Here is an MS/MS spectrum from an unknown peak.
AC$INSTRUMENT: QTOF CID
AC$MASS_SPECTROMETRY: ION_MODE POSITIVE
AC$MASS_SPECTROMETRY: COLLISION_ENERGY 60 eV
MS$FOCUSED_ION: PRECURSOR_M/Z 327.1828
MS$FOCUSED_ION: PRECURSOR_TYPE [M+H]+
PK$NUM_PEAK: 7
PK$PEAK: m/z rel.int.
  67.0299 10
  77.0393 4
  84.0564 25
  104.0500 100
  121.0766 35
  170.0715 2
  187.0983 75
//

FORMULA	C18H22N4O2
SMILES	CCCC(=O)Nc1cc(NC(=O)CCC)nc(-c2ccccc2)n1
NAME	N-(6-butanamido-2-phenylpyrimidin-4-yl)butanamide
